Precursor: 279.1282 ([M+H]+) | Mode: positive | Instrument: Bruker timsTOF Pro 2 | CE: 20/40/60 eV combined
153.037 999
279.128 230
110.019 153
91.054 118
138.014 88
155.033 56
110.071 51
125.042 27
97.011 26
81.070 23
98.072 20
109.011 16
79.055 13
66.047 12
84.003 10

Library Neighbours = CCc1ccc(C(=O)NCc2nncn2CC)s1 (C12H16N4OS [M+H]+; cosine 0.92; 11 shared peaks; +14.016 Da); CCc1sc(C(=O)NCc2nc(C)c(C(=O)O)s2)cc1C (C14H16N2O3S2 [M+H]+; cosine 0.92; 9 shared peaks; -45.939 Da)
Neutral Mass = 278.1201
Formula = C13H18N4OS
Fragments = 153.037 C8H9OS+; 110.071 C5H8N3+; 110.019 C6H6S+
Rdbe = 7
Smiles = CCc1sc(C(=O)NCc2nnc(C)n2C)cc1C
Name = N-[(4,5-dimethyl-4H-1,2,4-triazol-3-yl)methyl]-5-ethyl-4-methylthiophene-2-carboxamide
